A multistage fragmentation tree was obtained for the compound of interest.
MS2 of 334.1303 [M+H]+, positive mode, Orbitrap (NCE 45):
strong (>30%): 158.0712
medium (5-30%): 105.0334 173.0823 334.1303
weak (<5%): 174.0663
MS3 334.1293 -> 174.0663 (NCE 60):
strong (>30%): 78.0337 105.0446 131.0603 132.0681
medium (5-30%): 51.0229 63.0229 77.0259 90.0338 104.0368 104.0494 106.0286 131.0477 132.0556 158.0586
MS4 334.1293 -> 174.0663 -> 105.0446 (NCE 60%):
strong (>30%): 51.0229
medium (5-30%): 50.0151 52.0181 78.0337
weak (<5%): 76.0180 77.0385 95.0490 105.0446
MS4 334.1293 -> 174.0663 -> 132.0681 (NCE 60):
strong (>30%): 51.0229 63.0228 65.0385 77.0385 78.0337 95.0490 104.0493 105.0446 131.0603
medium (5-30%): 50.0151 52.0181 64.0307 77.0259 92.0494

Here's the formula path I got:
C18H16N5O2+ -(C9H8N2O)-> C9H8N3O+ -(CNO)-> C8H8N2+
formula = C18H15N5O2
smiles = Cn1cnc2cc(-c3noc(CNC(=O)c4ccccc4)n3)ccc21
name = N-{[3-(1-METHYL-1H-1,3-BENZODIAZOL-5-YL)-1,2,4-OXADIAZOL-5-YL]METHYL}BENZAMIDE
